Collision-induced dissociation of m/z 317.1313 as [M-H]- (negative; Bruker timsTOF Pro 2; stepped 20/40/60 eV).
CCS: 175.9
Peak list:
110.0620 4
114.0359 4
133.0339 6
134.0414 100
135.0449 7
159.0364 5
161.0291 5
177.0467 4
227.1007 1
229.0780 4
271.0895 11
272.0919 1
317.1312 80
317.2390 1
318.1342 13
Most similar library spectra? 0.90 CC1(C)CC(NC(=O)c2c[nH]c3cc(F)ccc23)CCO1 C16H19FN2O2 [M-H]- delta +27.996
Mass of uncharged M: 318.1380
Formula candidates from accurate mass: C19H23ClO2 (-0.3 ppm), C11H25Cl2FN4O (-1.2 ppm), C17H19FN2O3 (+1.9 ppm); 45 CHNOPSFCl formulas within 10 ppm
Which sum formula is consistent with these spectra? C17H19FN2O3
Ion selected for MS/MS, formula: C17H18FN2O3-
Determine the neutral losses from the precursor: C2H6O (ethanol) to 271.0895
Hydrogen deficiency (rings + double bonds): 9
Identify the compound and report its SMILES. CCOC(=O)CC1CCCN1C(=O)c1c[nH]c2cc(F)ccc12
